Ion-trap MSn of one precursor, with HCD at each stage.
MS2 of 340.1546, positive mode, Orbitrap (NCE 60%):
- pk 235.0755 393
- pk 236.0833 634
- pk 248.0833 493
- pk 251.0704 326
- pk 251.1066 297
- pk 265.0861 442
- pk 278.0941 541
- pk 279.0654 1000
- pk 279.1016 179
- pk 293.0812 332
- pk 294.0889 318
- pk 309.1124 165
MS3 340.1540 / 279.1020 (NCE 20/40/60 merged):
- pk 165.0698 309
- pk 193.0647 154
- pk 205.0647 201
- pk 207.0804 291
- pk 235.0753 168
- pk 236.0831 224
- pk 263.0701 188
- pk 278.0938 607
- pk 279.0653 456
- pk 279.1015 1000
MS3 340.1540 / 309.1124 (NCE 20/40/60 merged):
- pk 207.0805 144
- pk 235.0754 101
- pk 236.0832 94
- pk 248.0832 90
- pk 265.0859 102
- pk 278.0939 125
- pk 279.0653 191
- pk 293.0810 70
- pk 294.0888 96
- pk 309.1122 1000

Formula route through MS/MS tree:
C20H22NO4+, minus C2H7NO gives C18H15O3+
C20H22NO4+, minus CH5N gives C19H17O4+
adduct	[M+H]+
formula	C20H21NO4
class	Alkaloids and derivatives / Aporphines
name	Crebanine
smiles	COc1ccc2c(c1OC)CC1c3c(cc4c(c3-2)OCO4)CCN1C
main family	Menispermaceae
